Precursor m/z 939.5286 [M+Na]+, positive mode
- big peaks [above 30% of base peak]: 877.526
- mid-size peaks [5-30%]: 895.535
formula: C47H80O17
precursor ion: C47H80NaO17+
neutral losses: CO2 (carbon dioxide) to 895.535
name: Maduramicin
smiles: C1C(C2OC(C)(O)C(C)CC2C)OC(C2(C)CCC(C3(C)CCC4(CC(O)C(C)C(C(C)C5OC(O)(CC(=O)O)C(C)C(OC)C5OC)O4)O3)O2)C1OC1CC(OC)C(OC)C(C)O1
reported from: Actinomadura yumaensis
instrument: Orbitrap ID-X
collision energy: NCE 30
